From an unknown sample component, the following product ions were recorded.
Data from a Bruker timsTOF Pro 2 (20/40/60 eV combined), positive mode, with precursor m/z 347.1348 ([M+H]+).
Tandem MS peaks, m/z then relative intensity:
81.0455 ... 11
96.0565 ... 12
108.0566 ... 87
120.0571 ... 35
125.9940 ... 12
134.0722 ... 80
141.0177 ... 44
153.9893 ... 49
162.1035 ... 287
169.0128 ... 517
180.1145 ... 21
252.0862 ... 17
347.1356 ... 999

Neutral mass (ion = [M+H]+): 347.1348 - 1.0073 = 346.1275 Da.
Mass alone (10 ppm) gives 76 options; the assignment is C17H19FN4OS, error +3.4 ppm, RDBE 10.
Explained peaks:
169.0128 C8H6FOS+, loss of C9H14N4
141.0177 C7H6FS+, loss of C10H14N4O
Solution: 2-fluoro-6-(methylsulfanyl)-N-[1-(pyridazin-3-yl)piperidin-3-yl]benzamide (C17H19FN4OS), SMILES C1CCC(NC(=O)c2c(F)cccc2SC)CN1c1cccnn1.
Any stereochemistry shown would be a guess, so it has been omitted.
